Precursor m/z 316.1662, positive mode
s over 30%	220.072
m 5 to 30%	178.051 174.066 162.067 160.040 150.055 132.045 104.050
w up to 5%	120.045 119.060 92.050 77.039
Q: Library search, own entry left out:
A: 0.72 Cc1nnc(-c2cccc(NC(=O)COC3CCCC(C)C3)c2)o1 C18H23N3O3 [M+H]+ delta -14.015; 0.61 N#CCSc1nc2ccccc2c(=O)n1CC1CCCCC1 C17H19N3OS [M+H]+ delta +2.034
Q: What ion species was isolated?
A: [M+H]+
Q: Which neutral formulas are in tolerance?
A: C10H21N9OS (-0.2 ppm), C10H27ClN5O2P (-0.5 ppm), C17H21N3O3 (+2.0 ppm); 34 CHNOPSFCl formulas within 10 ppm
Q: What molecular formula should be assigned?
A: C17H21N3O3
Q: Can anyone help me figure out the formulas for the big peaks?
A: 220.072 C10H10N3O3+, 162.067 C8H8N3O+, 132.045 C8H6NO+
Q: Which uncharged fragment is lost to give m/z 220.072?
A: C7H12
Q: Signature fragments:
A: 77.039 = phenyl
Q: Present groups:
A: amide; benzene ring
Q: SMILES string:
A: CC1CCCC(OCC(=O)Nc2cccc(-c3nnco3)c2)C1
Q: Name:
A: 2-[(3-methylcyclohexyl)oxy]-N-[3-(1,3,4-oxadiazol-2-yl)phenyl]acetamide
Q: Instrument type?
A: Bruker timsTOF Pro 2
Q: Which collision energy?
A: 20/40/60 eV combined
Q: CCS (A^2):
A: 173.5
